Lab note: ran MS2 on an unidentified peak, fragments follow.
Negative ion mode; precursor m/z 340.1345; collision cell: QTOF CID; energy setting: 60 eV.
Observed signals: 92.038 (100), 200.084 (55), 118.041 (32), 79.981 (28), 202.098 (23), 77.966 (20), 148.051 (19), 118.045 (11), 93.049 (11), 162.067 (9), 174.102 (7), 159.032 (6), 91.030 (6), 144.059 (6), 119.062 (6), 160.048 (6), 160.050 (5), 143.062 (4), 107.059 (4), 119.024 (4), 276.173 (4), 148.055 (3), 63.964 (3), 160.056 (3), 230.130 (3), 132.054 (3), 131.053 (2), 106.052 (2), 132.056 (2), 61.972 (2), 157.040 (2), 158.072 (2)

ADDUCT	[M-H]-
NEUTRAL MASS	341.1409
PRECURSOR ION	C15H22N3O4S-
FRAGMENTS	143.062 C9H7N2-, 119.062 C7H7N2-, 119.024 C6H3N2O-, 92.038 C5H4N2-, 91.030 C5H3N2-, 79.981 H2NO2S-, 77.966 NO2S-, 63.964 O2S-
FORMULA	C15H23N3O4S
RDBE	6
GROUPS	amide; methoxy; sulfonamide; pyridine; pyrrolidine
SMILES	CCCC1(COC)CCCN1C(=O)c1ccnc(S(N)(=O)=O)c1
